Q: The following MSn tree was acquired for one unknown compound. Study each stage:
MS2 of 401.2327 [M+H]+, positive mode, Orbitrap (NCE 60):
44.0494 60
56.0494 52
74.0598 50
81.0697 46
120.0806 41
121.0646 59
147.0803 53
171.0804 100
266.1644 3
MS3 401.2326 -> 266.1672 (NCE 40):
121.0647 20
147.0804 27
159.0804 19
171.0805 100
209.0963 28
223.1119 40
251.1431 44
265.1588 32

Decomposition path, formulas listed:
C24H33O5+ -(C5H11O4)-> C19H22O+
FORMULA: C24H32O5
SMILES: CCC(=O)OC1(C(C)=O)CCC2C3CCC4=CC(=O)C=CC4(C)C3C(O)CC21C
NAME: deprodone propionate
